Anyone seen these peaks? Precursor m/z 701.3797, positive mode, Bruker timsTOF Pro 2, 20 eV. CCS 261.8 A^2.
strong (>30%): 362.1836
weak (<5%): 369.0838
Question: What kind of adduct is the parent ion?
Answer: [2M+Na]+
Question: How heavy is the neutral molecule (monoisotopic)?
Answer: 339.1947
Question: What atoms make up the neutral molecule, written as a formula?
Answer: C20H25N3O2
Question: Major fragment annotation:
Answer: 362.1836 C20H25N3NaO2+
